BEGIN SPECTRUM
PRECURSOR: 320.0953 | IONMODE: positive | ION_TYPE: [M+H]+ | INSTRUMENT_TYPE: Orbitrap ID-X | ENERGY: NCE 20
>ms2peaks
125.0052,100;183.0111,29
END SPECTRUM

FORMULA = C16H17NO4S
SMILES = COc1ccc(C)cc1NC(=O)COC(=O)c1sccc1C
